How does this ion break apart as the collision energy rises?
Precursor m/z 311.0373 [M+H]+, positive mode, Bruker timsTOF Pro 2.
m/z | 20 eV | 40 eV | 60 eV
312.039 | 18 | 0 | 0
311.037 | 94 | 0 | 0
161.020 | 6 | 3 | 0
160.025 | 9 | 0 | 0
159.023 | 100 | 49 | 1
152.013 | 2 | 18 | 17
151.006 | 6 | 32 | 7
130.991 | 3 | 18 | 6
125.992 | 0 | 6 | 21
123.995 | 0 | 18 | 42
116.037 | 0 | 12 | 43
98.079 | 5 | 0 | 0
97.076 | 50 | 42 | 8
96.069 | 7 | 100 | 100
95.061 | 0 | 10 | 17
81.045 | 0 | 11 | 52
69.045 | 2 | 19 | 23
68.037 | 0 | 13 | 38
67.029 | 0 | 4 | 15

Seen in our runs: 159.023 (C5H7N2O2S+) tops the low-energy scan, 96.069 (C5H8N2+) tops the high-energy scan.
fragments	159.023 C5H7N2O2S+, 151.006 C7H4ClN2+, 130.991 C3H3N2O2S+, 123.995 C6H3ClN+, 116.037 C7H4N2+, 97.076 C5H9N2+, 96.069 C5H8N2+, 95.061 C5H7N2+
formula	C12H11ClN4O2S
smiles	CCn1cc(S(=O)(=O)Nc2cc(Cl)ccc2C#N)cn1
